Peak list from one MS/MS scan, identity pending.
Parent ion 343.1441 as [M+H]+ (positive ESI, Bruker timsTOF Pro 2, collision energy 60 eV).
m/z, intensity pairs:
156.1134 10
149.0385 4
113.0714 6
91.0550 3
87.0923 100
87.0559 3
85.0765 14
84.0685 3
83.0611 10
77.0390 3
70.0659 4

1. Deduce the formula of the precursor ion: C14H23N4O4S+
2. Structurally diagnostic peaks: 77.0390 = phenyl
3. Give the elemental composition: C14H22N4O4S
4. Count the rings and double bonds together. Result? 6
5. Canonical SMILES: CNS(=O)(=O)N1CCN(C(=O)NCCOc2ccccc2)CC1
6. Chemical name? 4-(methylsulfamoyl)-N-(2-phenoxyethyl)piperazine-1-carboxamide
